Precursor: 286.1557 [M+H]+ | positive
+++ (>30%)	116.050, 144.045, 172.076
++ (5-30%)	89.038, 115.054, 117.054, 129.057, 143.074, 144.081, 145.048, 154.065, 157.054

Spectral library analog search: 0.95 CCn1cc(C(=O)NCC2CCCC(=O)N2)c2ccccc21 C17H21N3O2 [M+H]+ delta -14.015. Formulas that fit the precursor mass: C10H25Cl2N5 (-1.0 ppm), C13H20FN3O3 (-1.6 ppm), C16H19N3O2 (+2.4 ppm), C15H24ClNO2 (-4.0 ppm), C9H16FN9O (+7.9 ppm); 20 CHNOPSFCl formulas within 10 ppm. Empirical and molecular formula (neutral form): C16H19N3O2. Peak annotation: 172.076 C11H10NO+, 144.081 C10H10N+, 144.045 C9H6NO+, 129.057 C9H7N+, 116.050 C8H6N+. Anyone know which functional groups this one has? amide, lactam, benzene ring, indole, piperazine. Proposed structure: CCn1c(C(=O)N2CC(=O)NC(C)C2)cc2ccccc21. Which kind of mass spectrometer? Bruker timsTOF Pro 2. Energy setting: 60 eV. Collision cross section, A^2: 166.8.
